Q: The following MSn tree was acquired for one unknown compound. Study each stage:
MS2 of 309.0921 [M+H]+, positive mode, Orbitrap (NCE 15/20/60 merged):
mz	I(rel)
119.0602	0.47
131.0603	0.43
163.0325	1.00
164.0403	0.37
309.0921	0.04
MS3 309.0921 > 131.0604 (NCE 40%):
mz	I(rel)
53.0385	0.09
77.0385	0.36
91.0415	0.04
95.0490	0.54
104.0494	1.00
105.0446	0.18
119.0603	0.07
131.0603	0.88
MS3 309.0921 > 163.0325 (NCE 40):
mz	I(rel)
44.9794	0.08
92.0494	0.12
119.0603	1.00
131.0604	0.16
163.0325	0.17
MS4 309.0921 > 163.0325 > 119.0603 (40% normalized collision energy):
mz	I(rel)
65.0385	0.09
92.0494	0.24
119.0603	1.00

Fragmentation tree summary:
C15H13N6S+ -(C7H6N4S)-> C8H7N2+
C15H13N6S+ -(C7H6N4)-> C8H7N2S+ -(CS)-> C7H7N2+
1. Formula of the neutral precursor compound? C15H12N6S
2. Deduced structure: c1ccc(-n2nnnc2SCc2nc3ccccc3[nH]2)cc1
